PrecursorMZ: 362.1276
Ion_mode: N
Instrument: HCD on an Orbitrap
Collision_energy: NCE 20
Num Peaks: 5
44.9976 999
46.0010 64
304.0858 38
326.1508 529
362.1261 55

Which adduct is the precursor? [M+Cl]-
Chemical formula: C18H21N3O3
Assigned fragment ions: 326.1508 C18H20N3O3-
Rings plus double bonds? 10
Functional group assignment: amide, tertiary amine, benzene ring, pyridine, morpholine
Q: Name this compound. 1-[2-(MORPHOLIN-4-YL)ETHYL]-6-OXO-N-PHENYL-1,6-DIHYDROPYRIDINE-3-CARBOXAMIDE
Deduced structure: O=C(Nc1ccccc1)c1ccc(=O)n(CCN2CCOCC2)c1
